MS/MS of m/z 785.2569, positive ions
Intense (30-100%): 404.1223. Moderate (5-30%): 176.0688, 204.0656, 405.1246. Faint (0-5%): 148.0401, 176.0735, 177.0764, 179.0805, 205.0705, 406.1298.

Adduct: [2M+Na]+
Formula: C20H19N3O5
Precursor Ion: C40H38N6NaO10+
Groups: amide; benzene ring
Smiles: C(=O)(CCCn1c(=O)oc2ccccc21)N1CC(C(N)=O)Oc2ccccc21
Instrument: Bruker timsTOF Pro 2
Collision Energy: 60 eV
Ccs: 269.7
